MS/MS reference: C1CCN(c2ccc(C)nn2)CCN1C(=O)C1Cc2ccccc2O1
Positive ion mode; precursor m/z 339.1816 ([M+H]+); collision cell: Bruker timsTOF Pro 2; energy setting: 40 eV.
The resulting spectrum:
above 30% of base peak: m/z 91.0548 119.0499 136.0879 150.1033 193.1452
5-30%: m/z 122.0722 138.1033 147.0446 148.0879 176.1192 204.1024 339.1809
CCS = 167.5
